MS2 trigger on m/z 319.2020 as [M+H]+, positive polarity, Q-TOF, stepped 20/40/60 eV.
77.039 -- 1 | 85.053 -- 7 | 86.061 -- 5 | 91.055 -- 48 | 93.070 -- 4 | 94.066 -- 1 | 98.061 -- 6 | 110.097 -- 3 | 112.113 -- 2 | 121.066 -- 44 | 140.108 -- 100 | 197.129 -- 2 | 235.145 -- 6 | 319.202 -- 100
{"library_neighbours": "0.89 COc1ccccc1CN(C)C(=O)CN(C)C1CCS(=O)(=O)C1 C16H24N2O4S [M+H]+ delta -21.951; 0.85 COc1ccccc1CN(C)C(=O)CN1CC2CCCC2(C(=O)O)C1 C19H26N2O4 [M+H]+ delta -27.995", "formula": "C18H26N2O3", "smiles": "COc1ccccc1CN(C)C(=O)CN1CCOCC1C1CC1"}
